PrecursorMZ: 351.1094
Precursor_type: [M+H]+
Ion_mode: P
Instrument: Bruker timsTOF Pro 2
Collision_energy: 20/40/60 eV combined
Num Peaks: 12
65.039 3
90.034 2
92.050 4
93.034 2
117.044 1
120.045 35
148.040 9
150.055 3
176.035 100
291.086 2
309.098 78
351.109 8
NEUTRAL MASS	350.1015
PRECURSOR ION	C18H15N4O4+
FRAGMENTS	309.098 C16H13N4O3+, 176.035 C9H6NO3+, 120.045 C7H6NO+
FORMULA	C18H14N4O4
RDBE	14
GROUPS	amide, benzene ring
SMILES	Cc1nc(-c2cccc(NC(=O)c3cccc4c3oc(=O)n4C)c2)no1
